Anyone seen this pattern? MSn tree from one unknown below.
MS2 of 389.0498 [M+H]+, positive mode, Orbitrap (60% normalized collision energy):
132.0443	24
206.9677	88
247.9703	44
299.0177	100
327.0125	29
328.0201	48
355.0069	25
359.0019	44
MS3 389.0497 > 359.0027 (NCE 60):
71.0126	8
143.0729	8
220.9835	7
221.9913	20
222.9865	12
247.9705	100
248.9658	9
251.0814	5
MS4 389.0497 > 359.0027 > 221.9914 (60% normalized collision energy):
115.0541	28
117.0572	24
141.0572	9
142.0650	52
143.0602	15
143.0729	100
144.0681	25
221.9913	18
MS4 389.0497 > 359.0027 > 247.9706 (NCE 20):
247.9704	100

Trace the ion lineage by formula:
C18H18BrN2O3+ -(C2H6)-> C16H12BrN2O3+
1. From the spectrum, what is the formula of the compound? C18H17BrN2O3
2. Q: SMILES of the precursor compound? COc1cc(Nc2ccnc3ccc(Br)cc23)cc(OC)c1OC
3. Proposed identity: SGC-GAK-1
